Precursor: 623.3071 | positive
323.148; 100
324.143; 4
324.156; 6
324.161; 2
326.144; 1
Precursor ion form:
[2M+Na]+
Neutral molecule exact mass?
300.1586
What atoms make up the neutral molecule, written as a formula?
C16H20N4O2
Which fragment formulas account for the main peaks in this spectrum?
323.148 C16H20N4NaO2+
Instrument:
Bruker timsTOF Pro 2
Energy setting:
20/40/60 eV combined
Collision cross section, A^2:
258.2
